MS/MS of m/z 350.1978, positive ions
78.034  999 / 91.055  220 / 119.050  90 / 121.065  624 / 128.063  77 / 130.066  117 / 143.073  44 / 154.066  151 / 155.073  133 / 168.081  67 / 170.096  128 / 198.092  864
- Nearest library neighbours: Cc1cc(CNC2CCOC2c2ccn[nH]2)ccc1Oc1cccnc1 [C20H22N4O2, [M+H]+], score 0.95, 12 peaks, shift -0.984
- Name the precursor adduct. [M+H]+
- What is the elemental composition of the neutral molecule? C20H23N5O
- Interpreted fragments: 198.092 C13H12NO+; 154.066 C11H8N+; 121.065 C8H9O+; 91.055 C7H7+; 78.034 C5H4N+
- Library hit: 3-(2-methyl-4-{[4-(1H-1,2,4-triazol-1-yl)piperidin-1-yl]methyl}phenoxy)pyridine
- Suggested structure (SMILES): c1cc(CN2CCC(n3cncn3)CC2)cc(C)c1Oc1cccnc1
- Which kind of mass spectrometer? Bruker timsTOF Pro 2
- CE: 60 eV
- Collision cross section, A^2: 192.1
